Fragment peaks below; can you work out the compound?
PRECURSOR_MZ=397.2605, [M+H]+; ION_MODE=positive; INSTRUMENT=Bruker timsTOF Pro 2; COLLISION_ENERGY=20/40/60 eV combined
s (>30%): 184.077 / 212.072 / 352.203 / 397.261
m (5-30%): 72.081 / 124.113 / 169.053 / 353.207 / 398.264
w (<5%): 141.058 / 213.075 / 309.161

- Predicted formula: C23H32N4O2
- Give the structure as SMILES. COc1ccc(-c2cncc(C(=O)NCC3CCN(CCN(C)C)CC3)c2)cc1
